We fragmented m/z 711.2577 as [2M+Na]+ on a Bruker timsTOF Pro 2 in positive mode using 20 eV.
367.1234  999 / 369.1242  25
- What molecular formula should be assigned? C19H18F2N2O2
